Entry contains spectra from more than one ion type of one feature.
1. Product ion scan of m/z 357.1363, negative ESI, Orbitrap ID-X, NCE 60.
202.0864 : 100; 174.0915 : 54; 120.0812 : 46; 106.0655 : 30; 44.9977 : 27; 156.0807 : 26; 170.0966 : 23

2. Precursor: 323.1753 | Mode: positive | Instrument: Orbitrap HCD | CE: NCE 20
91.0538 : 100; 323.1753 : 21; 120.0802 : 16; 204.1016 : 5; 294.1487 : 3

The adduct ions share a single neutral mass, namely 322.1669 from 357.1363 as [M+Cl]-, 322.1680 from 323.1753 as [M+H]+.
- What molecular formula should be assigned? C20H22N2O2
- Which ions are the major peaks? from the [M+Cl]- precursor, 202.0864 C12H12NO2-, 174.0915 C11H12NO-, 156.0807 C11H10N-, 120.0812 C8H10N-, 106.0655 C7H8N-
- Top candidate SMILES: Cc1cccc(C)c1NC(=O)C1CC(=O)N(Cc2ccccc2)C1
